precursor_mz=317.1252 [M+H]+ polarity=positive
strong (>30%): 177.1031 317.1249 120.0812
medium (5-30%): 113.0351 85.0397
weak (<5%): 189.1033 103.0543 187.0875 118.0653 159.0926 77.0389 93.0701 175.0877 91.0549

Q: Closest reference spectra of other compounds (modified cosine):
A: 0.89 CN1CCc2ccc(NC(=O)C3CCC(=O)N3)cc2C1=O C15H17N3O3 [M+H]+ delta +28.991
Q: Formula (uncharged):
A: C15H16N4O4
Q: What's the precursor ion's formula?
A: C15H17N4O4+
Q: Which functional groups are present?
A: amide, lactam, imide, urea, benzene ring
Q: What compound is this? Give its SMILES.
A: CN1CCc2ccc(NC(=O)CN3CC(=O)NC3=O)cc2C1=O
Q: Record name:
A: 2-(2,4-dioxoimidazolidin-1-yl)-N-(2-methyl-1-oxo-1,2,3,4-tetrahydroisoquinolin-7-yl)acetamide
Q: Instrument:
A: Bruker timsTOF Pro 2
Q: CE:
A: 20/40/60 eV combined
Q: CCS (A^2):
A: 170.7
